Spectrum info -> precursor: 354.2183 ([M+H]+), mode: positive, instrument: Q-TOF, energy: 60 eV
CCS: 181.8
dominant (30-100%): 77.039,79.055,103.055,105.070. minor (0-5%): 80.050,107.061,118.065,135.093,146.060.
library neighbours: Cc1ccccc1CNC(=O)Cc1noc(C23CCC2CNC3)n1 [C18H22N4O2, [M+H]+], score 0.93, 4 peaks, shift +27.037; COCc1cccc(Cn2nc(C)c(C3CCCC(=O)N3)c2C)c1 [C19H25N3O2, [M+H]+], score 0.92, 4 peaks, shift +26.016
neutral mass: 353.2103
candidate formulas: C15H33Cl2N5 (-0.8 ppm), C21H27N3O2 (+2.0 ppm), C13H31N5O4S (+3.8 ppm), C26H27N (-9.4 ppm); 31 CHNOPSFCl formulas within 10 ppm
formula: C21H27N3O2
fragments: 105.070 C8H9+; 79.055 C6H7+; 77.039 C6H5+
diagnostic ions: 77.039 = phenyl
groups: lactam, methoxy, secondary amine, benzene ring, pyridine
smiles: CCN1C(=O)CC(CNCc2cccc(COC)c2)C1c1cccnc1
name: (4S,5R)-1-ethyl-4-[({[3-(methoxymethyl)phenyl]methyl}amino)methyl]-5-(pyridin-3-yl)pyrrolidin-2-one
